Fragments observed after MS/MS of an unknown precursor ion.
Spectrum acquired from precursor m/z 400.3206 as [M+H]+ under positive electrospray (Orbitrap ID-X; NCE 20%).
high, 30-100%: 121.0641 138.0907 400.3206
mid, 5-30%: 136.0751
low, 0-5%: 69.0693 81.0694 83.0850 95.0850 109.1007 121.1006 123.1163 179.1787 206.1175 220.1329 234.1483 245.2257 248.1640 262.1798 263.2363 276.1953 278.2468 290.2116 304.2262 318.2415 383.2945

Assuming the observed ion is [M+H]+, M is 400.3206 - 1.0073 = 399.3133 Da.
5 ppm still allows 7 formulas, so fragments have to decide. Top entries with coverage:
C26H41NO2 -1.0 ppm, 100%
C21H42ClN5 +1.1 ppm, 18%
C19H41N7S -2.7 ppm, 21%
C19H38FN7O +2.8 ppm, 91%
C23H42FNO3 -3.9 ppm, 30%
m/z 206.1175 unexplained by C19H38FN7O; explained by C26H41NO2 as C12H16NO2+.
C26H41NO2 accounts for the largest share of fragment intensity and is selected (-1.0 ppm, RDBE 7).
Peak-by-peak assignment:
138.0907 C8H12NO+, loss of C18H30O
136.0751 C8H10NO+, loss of C18H32O
121.0641 C8H9O+, loss of C18H33NO
For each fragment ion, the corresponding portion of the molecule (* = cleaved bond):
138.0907 *NCc1cccc(OC)c1
136.0751 *NCc1cccc(OC)c1
121.0641 *Cc1cccc(OC)c1
NPClassifier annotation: Fatty acids; Fatty amides; N-acyl amines
Biological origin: Lepidium meyenii
Compound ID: (9Z,12Z)-N-(3-Methoxybenzyl)Octadeca-9,12-Dienamide; molecular formula C26H41NO2; SMILES CCCCCC=CCC=CCCCCCCCC(=O)NCc1cccc(OC)c1
